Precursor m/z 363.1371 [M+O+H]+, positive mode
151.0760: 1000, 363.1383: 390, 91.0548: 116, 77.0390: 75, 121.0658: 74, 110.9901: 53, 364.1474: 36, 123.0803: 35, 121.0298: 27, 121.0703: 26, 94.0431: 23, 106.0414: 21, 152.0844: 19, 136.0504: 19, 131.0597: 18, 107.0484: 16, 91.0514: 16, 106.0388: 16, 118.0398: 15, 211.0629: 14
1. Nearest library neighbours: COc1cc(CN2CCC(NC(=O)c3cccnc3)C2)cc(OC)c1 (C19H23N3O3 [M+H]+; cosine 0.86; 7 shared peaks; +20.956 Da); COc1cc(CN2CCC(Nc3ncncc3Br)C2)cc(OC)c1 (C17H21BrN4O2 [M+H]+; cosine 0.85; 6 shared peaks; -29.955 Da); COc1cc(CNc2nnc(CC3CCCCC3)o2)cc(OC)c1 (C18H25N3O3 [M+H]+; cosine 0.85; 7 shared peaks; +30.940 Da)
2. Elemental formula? C18H22N2O3S
3. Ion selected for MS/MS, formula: C18H23N2O4S+
4. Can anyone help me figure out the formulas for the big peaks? 151.0760 C9H11O2+, 121.0658 C8H9O+, 110.9901 C5H3OS+, 91.0548 C7H7+, 77.0390 C6H5+
5. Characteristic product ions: 91.0548 = benzyl/tropylium; 77.0390 = phenyl
6. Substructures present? amide, methoxy, tertiary amine, benzene ring, pyrrolidine, thiophene
7. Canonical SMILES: C(=O)(NC1CCN(Cc2cc(OC)cc(OC)c2)C1)c1cccs1
8. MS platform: Bruker timsTOF Pro 2
9. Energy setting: 20/40/60 eV combined
10. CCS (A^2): 189.8
